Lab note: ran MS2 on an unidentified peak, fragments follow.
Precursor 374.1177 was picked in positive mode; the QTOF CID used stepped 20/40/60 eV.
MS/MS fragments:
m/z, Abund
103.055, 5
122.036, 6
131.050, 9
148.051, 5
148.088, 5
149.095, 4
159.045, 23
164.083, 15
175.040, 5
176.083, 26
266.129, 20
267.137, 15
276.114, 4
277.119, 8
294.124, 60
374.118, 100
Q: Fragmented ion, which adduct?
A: [M+H]+
Q: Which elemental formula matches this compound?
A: C18H19N3O4S
Q: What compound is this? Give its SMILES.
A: CS(=O)(=O)Cc1c(C(=O)Nc2cc3n(n2)CCCC3)oc2ccccc12
